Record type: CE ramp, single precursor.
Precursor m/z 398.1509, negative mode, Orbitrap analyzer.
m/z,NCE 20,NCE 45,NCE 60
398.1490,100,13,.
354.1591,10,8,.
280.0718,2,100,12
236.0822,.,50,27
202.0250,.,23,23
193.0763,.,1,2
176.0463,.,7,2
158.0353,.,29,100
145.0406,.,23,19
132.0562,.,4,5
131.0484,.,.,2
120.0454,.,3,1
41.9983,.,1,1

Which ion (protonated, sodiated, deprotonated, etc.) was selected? [M-H]-. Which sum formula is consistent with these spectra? C24H21N3O3. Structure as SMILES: O=C(O)c1ccc2c(c1)nc(NC(=O)c1ccccc1)n2CCCc1ccccc1.
